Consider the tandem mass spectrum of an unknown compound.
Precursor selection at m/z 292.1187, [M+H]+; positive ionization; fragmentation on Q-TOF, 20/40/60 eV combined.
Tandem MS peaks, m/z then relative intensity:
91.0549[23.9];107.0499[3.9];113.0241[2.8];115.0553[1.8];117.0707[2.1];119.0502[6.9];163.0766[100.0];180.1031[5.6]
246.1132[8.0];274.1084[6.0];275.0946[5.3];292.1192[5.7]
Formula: C15H17NO5
Groups: carboxylic acid; amide; benzene ring
Smiles: O=C(O)C1CC1C(=O)NCCc1ccc2c(c1)OCCO2
Name: 2-{[2-(2,3-dihydro-1,4-benzodioxin-6-yl)ethyl]carbamoyl}cyclopropane-1-carboxylic acid
